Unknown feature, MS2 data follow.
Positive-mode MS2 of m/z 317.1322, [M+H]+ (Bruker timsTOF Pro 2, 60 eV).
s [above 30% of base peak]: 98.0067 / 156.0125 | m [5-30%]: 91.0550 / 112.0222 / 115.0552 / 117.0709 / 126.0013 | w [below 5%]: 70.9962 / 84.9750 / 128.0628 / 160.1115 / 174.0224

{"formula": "C17H20N2O2S", "smiles": "COCc1nc(C(=O)N2CCC(c3ccccc3)CC2)cs1", "name": "1-[2-(methoxymethyl)-1,3-thiazole-4-carbonyl]-4-phenylpiperidine"}
